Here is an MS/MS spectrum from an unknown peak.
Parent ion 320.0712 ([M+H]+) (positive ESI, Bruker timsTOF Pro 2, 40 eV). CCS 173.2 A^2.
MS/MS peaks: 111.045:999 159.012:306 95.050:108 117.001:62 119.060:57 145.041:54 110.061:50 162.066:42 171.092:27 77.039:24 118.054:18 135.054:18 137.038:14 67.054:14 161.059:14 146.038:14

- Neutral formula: C14H13N3O4S
- Inferred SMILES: Cc1cc(S(=O)(=O)Nc2nnc(-c3ccccc3)o2)c(C)o1
